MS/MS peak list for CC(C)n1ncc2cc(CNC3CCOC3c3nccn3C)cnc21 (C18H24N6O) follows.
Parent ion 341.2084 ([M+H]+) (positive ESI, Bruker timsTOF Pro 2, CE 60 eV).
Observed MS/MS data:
132.056/999 C7H6N3+, 105.045/157 C6H5N2+, 78.034/65 C5H4N+
CCS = 181.1
